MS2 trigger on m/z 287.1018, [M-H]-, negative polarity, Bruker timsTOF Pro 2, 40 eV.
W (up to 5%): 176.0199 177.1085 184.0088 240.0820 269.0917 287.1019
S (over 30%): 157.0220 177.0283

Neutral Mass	288.1086
Precursor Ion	C13H14F3N2O2-
Fragments	177.0283 C6H4F3N2O-, 157.0220 C6H3F2N2O-
Formula	C13H15F3N2O2
Rdbe	6
Groups	amide, pyridine, trifluoromethyl
Smiles	O=C(Nc1cc(C(F)(F)F)c[nH]c1=O)C1CCCCC1
